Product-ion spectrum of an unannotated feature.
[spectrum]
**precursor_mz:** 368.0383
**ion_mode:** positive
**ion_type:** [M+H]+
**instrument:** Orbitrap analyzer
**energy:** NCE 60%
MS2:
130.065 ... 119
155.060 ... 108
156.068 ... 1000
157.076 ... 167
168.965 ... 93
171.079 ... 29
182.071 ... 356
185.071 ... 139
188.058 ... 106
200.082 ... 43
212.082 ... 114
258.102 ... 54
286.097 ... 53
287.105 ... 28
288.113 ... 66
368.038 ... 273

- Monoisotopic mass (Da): 367.0320
- Peak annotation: 288.113 C18H14N3O+; 212.082 C12H10N3O+; 185.071 C11H9N2O+; 182.071 C11H8N3+; 168.965 C7H6Br+; 157.076 C10H9N2+; 156.068 C10H8N2+; 155.060 C10H7N2+
- Neutral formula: C18H14BrN3O
- Moieties: amide, benzene ring, pyridine, aryl bromide
- Identity: N-[(2-BROMOPHENYL)METHYL]-[2,3'-BIPYRIDINE]-5-CARBOXAMIDE
- Resolved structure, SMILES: c1ccncc1-c1ccc(C(=O)NCc2ccccc2Br)cn1
